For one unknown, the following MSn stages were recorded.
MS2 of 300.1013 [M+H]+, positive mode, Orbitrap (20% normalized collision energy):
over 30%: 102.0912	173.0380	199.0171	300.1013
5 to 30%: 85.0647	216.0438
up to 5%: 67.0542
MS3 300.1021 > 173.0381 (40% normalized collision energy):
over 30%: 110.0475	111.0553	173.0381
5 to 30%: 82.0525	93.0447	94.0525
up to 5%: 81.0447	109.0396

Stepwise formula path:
C12H18N3O4S+ -(C6H9NO2)-> C6H9N2O2S+
Question: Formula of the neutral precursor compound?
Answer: C12H17N3O4S
Question: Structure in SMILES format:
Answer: CS(=O)(=O)c1ccc(NC(=O)NC2CCOCC2)cn1
